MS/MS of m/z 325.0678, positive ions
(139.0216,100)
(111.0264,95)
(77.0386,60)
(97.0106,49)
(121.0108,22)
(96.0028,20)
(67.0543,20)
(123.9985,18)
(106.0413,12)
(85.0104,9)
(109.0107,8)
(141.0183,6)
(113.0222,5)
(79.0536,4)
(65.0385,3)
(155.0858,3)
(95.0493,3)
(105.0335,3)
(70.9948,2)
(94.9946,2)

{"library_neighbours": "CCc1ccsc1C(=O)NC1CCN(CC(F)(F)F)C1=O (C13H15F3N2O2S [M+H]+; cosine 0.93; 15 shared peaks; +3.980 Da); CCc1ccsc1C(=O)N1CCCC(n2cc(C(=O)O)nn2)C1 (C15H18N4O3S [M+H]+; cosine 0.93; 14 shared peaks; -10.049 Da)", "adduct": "[M+H]+", "formula": "C14H16N2O3S2", "rdbe": "8", "groups": "ester; amide; thiophene; thiazole", "smiles": "c1cc(CC)c(C(=O)NCc2nc(C(=O)OCC)cs2)s1", "instrument": "Bruker timsTOF Pro 2", "collision_energy": "60 eV", "ccs": "174.6"}
